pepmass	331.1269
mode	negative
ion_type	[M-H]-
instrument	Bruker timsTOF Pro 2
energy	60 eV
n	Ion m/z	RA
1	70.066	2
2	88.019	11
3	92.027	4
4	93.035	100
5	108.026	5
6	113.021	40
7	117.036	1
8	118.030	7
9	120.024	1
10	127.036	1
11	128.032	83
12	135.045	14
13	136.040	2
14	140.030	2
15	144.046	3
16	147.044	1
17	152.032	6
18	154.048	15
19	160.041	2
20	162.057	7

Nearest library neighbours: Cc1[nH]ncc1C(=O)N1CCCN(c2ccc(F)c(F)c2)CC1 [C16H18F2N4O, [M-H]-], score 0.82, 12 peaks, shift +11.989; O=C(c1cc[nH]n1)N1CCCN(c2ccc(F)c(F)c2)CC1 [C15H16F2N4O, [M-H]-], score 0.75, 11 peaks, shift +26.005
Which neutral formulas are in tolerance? C18H18F2N2O2 (+1.6 ppm), C12H20F4N2O4 (-5.2 ppm), C20H25ClS (-7.1 ppm); 60 CHNOPSFCl formulas within 10 ppm
Determine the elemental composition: C18H18F2N2O2
Can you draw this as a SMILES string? Fc1ccc(N2CCCN(C(=O)c3ccccc3O)CC2)cc1F
Common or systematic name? 2-[4-(3,4-difluorophenyl)-1,4-diazepane-1-carbonyl]phenol
